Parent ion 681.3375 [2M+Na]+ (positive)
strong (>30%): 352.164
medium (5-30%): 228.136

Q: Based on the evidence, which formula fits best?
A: C18H23N3O3
Q: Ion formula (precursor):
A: C36H46N6NaO6+
Q: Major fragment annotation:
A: 352.164 C18H23N3NaO3+; 228.136 C13H19NNaO+
Q: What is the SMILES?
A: COc1ccc(C2CCCCCN2C(=O)Nc2cc(C)on2)cc1
Q: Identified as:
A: 2-(4-methoxyphenyl)-N-(5-methyl-1,2-oxazol-3-yl)azepane-1-carboxamide
Q: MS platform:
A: Bruker timsTOF Pro 2
Q: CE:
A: 20/40/60 eV combined
Q: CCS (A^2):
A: 273.6
